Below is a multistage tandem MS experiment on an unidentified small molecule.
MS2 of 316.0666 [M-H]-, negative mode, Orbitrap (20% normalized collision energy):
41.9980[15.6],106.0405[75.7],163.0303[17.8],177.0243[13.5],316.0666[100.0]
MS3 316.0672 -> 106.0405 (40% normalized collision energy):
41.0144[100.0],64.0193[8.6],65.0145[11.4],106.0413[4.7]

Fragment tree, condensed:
C14H11FN5OS- -(C9H7FN2OS)-> C5H4N3-
Question: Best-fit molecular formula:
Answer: C14H12FN5OS
Question: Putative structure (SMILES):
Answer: Cc1cc(N)nc(SCc2nnc(-c3ccc(F)cc3)o2)n1
